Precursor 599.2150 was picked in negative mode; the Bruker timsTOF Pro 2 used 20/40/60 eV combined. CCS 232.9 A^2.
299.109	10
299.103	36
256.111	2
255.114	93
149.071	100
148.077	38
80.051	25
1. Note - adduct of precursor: [2M-H]-
2. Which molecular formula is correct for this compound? C16H16N2O4
3. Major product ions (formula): 299.103 C16H15N2O4-, 255.114 C15H15N2O2-, 149.071 C8H9N2O-, 148.077 C9H10NO-, 80.051 C5H6N-
4. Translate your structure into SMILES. Cc1c[nH]cc1C(=O)N1CCOc2ccccc2C1C(=O)O
